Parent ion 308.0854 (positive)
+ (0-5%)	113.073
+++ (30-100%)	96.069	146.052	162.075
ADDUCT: [M+H-H2O]+
FORMULA: C14H16FN3O3S
RDBE: 8
SMILES: Cn1nccc1S(=O)(=O)N1CC(O)CC1c1ccc(F)cc1
INSTRUMENT: Bruker timsTOF Pro 2
COLLISION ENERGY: stepped 20/60 eV
